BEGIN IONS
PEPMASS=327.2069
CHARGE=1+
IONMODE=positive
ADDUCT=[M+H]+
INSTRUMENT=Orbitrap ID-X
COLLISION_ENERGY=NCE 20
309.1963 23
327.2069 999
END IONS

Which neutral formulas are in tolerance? C12H28ClFN6O (-0.3 ppm), C20H26N2O2 (+0.6 ppm), C10H24F2N8O2 (+1.8 ppm), C14H32Cl2N4 (-2.4 ppm); 13 CHNOPSFCl formulas within 5 ppm
What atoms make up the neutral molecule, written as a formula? C20H26N2O2
Write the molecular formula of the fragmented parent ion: C20H27N2O2+
Can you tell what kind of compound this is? Alkaloids and derivatives > Cinchona alkaloids
Groups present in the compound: alcohol; methoxy; tertiary amine; benzene ring; pyridine; piperidine
Structure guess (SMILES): CCC1CN2CCC1CC2C(O)c1ccnc2ccc(OC)cc12
In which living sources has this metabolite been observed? Cinchona calisaya, Cinchona pubescens
